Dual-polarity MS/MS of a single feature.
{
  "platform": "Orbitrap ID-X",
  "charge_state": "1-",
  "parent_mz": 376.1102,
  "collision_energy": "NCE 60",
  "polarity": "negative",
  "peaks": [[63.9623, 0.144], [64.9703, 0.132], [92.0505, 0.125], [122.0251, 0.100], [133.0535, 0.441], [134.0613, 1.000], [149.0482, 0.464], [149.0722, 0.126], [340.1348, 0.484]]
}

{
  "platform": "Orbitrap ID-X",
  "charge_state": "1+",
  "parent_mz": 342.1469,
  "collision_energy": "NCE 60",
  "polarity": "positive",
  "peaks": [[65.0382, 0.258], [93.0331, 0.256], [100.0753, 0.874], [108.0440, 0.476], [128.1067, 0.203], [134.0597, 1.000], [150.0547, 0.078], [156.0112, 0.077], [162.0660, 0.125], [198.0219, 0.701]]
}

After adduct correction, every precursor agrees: 341.1408 from 376.1102 as [M+Cl]-; 341.1396 from 342.1469 as [M+H]+.
formula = C15H23N3O4S
fragments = from the [M+Cl]- precursor, 340.1348 C15H22N3O4S-, 134.0613 C8H8NO-, 92.0505 C6H6N-, 64.9703 HO2S-, 63.9623 O2S-
smiles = CC(=O)Nc1ccc(S(=O)(=O)NCCCN2CCOCC2)cc1
